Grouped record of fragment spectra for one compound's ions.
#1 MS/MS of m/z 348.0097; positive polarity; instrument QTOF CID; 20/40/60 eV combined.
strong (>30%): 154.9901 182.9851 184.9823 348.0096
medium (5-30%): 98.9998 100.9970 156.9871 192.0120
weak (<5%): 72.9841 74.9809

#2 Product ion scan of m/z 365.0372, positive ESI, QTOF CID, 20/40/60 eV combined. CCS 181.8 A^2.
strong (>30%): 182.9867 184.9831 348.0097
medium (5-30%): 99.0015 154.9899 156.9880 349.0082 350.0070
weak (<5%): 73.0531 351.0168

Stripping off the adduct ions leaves 364.0290 from 348.0097 as [M+H-NH3]+, 364.0299 from 365.0372 as [M+H]+.
- What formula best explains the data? C16H13ClN2O4S
- Formula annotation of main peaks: from the [M+H]+ precursor, 349.0082 C15H10ClN2O4S+, 348.0097 C16H11ClNO4S+, 154.9899 C7H4ClO2+
- Enter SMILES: Clc1cc(C(=O)Nc2sc3c(c2C(N)=O)CCC3)cc2c1OCO2
- Name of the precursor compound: N-{3-carbamoyl-4H,5H,6H-cyclopenta[b]thiophen-2-yl}-7-chloro-1,3-dioxaindane-5-carboxamide
